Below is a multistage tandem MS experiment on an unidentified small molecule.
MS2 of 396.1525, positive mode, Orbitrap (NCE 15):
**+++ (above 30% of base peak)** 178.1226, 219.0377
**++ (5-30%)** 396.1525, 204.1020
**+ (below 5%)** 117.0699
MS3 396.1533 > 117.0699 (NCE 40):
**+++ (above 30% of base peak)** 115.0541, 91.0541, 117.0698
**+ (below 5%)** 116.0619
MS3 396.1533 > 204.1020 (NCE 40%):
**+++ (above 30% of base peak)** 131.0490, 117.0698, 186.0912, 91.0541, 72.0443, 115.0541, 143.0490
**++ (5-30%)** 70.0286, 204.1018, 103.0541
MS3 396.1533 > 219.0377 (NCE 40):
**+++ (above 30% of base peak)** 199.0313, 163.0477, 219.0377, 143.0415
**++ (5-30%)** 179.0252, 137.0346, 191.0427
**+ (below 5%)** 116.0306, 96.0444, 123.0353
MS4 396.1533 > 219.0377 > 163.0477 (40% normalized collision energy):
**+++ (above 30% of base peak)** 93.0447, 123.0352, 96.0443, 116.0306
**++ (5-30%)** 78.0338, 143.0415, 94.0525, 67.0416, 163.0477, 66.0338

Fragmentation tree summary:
C19H21F3N3O3+ -(C10H12F3N3O3)-> C9H9+
C19H21F3N3O3+ -(C7H7F3N2O)-> C12H14NO2+
C19H21F3N3O3+ -(C11H15NO)-> C8H6F3N2O2+ -(C2O2)-> C6H6F3N2+
{"adduct": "[M+H]+", "formula": "C19H20F3N3O3", "smiles": "C1CN(C(=O)Nc2cccn(CC(F)(F)F)c2=O)CC(Cc2ccccc2)O1"}
